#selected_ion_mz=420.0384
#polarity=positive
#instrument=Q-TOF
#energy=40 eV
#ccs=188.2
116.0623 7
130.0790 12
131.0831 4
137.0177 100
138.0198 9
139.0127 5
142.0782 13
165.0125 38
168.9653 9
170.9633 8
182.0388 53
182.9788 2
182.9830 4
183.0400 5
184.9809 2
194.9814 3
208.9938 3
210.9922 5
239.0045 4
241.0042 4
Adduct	[M+H]+
Neutral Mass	419.0303
Precursor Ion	C18H19BrN3O2S+
Fragments	182.0388 C7H8N3OS+; 165.0125 C7H5N2OS+; 137.0177 C6H5N2S+
Formula	C18H18BrN3O2S
Rdbe	11
Groups	amide, benzene ring, imidazole, thiazole, aryl bromide
Smiles	O=C(Cc1cn2ccsc2n1)NC1(c2cccc(Br)c2)CCOCC1
